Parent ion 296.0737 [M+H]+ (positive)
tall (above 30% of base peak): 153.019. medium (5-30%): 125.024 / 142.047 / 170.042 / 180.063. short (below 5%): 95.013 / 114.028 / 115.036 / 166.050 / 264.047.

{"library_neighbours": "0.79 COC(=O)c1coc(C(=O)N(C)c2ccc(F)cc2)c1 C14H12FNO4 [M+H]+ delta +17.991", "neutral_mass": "295.0656", "candidate_formulas": "C7H17ClF2N3O3P (0.0 ppm), C14H11F2NO4 (+2.7 ppm), C15H12F3NS (+7.3 ppm); 46 CHNOPSFCl formulas within 10 ppm", "formula": "C14H11F2NO4", "groups": "ester, amide, methoxy, benzene ring, furan, aryl fluoride", "smiles": "COC(=O)c1ccc(C(=O)N(C)c2ccc(F)c(F)c2)o1", "instrument": "Bruker timsTOF Pro 2", "collision_energy": "40 eV", "ccs": "162.6"}
